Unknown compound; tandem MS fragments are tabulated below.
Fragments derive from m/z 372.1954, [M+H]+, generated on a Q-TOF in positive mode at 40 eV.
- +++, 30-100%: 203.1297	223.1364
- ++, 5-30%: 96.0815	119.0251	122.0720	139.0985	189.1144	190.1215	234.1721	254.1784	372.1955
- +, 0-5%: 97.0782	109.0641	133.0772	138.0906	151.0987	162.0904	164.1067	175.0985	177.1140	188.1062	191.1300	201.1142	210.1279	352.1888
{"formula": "C18H22FN7O", "smiles": "CN(CC1CC(F)CN1c1ccnc(N(C)C)n1)C(=O)c1c[nH]c(C#N)c1"}
